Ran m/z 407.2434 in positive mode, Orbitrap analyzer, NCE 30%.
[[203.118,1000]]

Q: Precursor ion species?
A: [M+H]+
Q: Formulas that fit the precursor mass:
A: C24H30N4O2 (-1.9 ppm), C17H27FN10O (+1.9 ppm), C18H36Cl2N6 (-4.3 ppm), C24H35FO2S (+4.8 ppm); 31 CHNOPSFCl formulas within 5 ppm
Q: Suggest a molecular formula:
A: C24H30N4O2
Q: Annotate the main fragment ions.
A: 203.118 C12H15N2O+
Q: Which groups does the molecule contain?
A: benzene ring, morpholine
Q: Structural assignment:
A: Cc1ccc(N=C(C(=Nc2ccc(C)cc2)N2CCOCC2)N2CCOCC2)cc1
Q: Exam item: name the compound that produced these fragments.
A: 4-methyl-N-{2-[(4-methylphenyl)imino]-1,2-dimorpholin-4-ylethylidene}aniline
